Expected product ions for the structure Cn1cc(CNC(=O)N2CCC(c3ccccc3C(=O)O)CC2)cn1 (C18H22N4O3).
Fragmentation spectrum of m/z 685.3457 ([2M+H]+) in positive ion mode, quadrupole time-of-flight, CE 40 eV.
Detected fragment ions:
83.061   68 <C4H7N2+> | 95.061   7 <C5H7N2+> | 188.108   10 <C12H14NO+> | 206.120   8 | 232.097   100 <C13H14NO3+> | 261.123   59 <C14H17N2O3+> | 343.178   30 <C18H23N4O3+>
CCS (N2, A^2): 247.8
